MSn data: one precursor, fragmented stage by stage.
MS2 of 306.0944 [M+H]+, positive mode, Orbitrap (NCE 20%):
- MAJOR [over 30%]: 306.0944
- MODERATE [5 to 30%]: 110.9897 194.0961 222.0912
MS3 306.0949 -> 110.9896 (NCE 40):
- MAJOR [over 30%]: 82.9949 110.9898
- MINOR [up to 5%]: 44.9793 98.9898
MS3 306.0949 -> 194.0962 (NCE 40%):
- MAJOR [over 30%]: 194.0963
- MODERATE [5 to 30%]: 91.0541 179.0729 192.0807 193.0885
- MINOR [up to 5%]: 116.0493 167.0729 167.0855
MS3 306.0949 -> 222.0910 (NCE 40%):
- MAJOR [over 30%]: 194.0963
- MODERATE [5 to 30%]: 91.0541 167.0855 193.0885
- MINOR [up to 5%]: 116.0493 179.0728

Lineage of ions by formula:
C19H16NOS+ -(C14H13N)-> C5H3OS+
C19H16NOS+ -(C5H4OS)-> C14H12N+
C19H16NOS+ -(C4H4S)-> C15H12NO+
1. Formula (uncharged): C19H15NOS
2. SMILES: c12ccccc1N(C(=O)c1cccs1)c1ccccc1CC2
